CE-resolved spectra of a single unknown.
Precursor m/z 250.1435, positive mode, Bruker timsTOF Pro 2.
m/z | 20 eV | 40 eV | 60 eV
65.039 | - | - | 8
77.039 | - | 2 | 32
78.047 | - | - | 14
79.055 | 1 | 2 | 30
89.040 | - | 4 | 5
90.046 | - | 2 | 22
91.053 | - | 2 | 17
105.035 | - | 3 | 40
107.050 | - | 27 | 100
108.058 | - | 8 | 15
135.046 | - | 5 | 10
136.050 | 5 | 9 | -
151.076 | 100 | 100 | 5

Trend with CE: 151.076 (C9H11O2+) dominant early, 107.050 (C7H7O+) dominant late.
Question: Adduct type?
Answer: [M+H]+
Question: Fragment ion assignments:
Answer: 151.076 C9H11O2+; 135.046 C8H7O2+; 108.058 C7H8O+; 107.050 C7H7O+; 105.035 C7H5O+; 90.046 C7H6+; 79.055 C6H7+; 78.047 C6H6+
Question: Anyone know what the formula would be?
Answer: C14H19NO3
Question: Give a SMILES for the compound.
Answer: COc1ccc(CNC(=O)C2CCC2)cc1OC
